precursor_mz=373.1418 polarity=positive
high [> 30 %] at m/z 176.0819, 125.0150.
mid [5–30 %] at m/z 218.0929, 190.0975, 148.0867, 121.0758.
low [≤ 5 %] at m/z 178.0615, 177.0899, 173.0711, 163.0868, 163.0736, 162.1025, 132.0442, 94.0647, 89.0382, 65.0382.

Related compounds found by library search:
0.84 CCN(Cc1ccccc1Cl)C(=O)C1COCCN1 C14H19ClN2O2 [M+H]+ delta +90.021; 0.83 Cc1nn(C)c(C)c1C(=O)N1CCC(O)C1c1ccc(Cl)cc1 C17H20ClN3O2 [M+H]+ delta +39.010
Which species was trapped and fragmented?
[M+H]+
Monoisotopic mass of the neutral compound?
372.1353
Formula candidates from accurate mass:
C14H21ClF4N4O (+1.4 ppm), C19H21ClN4O2 (-2.1 ppm), C10H23ClFN8O2P (-2.4 ppm); 54 CHNOPSFCl formulas within 5 ppm
Molecular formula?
C19H21ClN4O2
Formula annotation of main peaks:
176.0819 C9H10N3O+, 148.0867 C8H10N3+, 125.0150 C7H6Cl+
Which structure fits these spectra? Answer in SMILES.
Cc1nc2cc(=O)[nH]n2c(C)c1CCC(=O)N(C)Cc1ccc(Cl)cc1
MS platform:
Orbitrap ID-X
CE:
60% (normalized)
